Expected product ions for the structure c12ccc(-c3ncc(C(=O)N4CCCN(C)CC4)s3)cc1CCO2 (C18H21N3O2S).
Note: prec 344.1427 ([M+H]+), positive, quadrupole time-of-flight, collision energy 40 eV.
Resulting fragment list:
ProductMz & INTENSITY & Ion \\
145.0527 & 6 &  \\
202.0326 & 100 & C11H8NOS+ \\
230.0274 & 43 & C12H8NO2S+ \\
CCS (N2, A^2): 188.8
